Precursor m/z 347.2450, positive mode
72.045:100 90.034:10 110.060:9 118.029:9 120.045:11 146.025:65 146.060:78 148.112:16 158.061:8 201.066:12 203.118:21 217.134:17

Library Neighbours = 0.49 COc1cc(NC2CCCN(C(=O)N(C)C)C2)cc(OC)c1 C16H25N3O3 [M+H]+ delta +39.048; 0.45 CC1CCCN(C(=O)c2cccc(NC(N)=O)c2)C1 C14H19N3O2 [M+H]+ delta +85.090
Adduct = [M+H]+
Neutral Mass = 346.2369
Formula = C19H30N4O2
Fragments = 217.134 C13H17N2O+, 203.118 C12H15N2O+, 148.112 C10H14N+, 146.060 C9H8NO+, 120.045 C7H6NO+, 118.029 C7H4NO+, 90.034 C6H4N+, 72.045 C3H6NO+
Smiles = CCN(CC)C(=O)c1ccc(NC2CCN(C(=O)N(C)C)CC2)cc1
Instrument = Bruker timsTOF Pro 2
Collision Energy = 60 eV
Ccs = 194.0
